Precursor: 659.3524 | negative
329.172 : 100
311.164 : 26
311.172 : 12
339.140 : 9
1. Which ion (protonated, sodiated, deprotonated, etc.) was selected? [2M-H]-
2. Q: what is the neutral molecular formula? C16H22N6O2
3. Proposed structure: CN(C)c1nnc(CNC(=O)N2CCc3ccccc3C2CO)[nH]1
4. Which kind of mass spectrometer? Bruker timsTOF Pro 2
5. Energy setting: 20/40/60 eV combined
6. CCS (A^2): 245.5
